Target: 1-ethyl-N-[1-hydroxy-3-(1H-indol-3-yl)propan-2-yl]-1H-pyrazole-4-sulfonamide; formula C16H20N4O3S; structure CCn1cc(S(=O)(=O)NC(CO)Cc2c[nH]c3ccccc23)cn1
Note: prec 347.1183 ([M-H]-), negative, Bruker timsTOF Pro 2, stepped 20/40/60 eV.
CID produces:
strong (>30%): 347.119 [C16H19N4O3S-] 174.034 [C5H8N3O2S-] 77.966 [NO2S-]
medium (5-30%): 95.062 [C5H7N2-]
weak (<5%): 159.023 [C5H7N2O2S-] 117.983
